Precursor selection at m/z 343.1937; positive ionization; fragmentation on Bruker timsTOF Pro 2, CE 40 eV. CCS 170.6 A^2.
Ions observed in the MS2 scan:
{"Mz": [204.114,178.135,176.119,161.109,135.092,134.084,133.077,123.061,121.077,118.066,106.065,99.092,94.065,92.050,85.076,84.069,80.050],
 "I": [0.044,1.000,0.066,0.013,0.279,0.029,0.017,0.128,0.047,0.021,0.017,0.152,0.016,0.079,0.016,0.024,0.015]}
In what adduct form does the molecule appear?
[M+H]+
Formula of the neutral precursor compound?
C19H23FN4O
Connectivity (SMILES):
Cc1cc(CNC(=O)N2CCN(Cc3ccccn3)CC2)ccc1F
